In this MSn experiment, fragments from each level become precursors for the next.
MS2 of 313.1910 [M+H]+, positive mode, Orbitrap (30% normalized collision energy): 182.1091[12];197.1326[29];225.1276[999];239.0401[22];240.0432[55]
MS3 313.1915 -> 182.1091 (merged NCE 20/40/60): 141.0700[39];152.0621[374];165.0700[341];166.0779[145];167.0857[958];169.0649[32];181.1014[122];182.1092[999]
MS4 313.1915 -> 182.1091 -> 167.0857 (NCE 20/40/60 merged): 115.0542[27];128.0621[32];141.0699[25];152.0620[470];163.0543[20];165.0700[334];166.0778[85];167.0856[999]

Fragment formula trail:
C19H25N2O2+ -(C5H11N2O2)-> C14H14+ -(CH3)-> C13H11+
- Neutral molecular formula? C19H24N2O2
- Please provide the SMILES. Cc1cc(C)cc(Oc2ccc(CNC(=O)C(C)N)cc2C)c1
